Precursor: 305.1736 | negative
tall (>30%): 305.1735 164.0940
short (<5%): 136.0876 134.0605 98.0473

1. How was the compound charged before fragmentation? [M-H]-
2. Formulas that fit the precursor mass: C14H22N6O2 (+1.5 ppm), C14H30N2OS2 (+3.0 ppm), C13H27ClN4O2 (-4.5 ppm), C15H31O2PS (+8.6 ppm); 19 CHNOPSFCl formulas within 10 ppm
3. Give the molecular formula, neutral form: C14H22N6O2
4. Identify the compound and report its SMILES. CC1=C(C(=O)NCC2CCCOC2)C(C)n2nnnc2N1C
5. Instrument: Bruker timsTOF Pro 2
6. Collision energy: stepped 20/40/60 eV
7. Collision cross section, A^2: 174.0
